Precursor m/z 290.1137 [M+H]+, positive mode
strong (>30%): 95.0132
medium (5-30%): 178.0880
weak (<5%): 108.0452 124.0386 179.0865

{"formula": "C14H15N3O4", "precursor_ion": "C14H16N3O4+", "smiles": "O=C(O)c1cnn(C2CCCN(C(=O)c3ccco3)C2)c1", "instrument": "Bruker timsTOF Pro 2", "collision_energy": "40 eV", "ccs": "163.3"}
